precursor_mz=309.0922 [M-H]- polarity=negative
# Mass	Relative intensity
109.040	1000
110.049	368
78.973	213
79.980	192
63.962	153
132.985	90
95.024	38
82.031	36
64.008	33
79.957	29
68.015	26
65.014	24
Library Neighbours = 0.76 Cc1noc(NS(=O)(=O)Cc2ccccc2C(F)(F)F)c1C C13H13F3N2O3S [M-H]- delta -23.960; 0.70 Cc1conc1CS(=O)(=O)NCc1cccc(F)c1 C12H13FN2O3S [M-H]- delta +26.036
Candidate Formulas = C22H14O2 (+0.3 ppm), C12H12F2N6O2 (+1.6 ppm), C14H18N2O4S (+2.4 ppm), C16H16F2O4 (-7.1 ppm); 54 CHNOPSFCl formulas within 10 ppm
Formula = C14H18N2O4S
Rdbe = 7
Smiles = COCc1ccccc1CS(=O)(=O)Nc1onc(C)c1C
Instrument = Bruker timsTOF Pro 2
Collision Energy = 60 eV
Ccs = 254.7
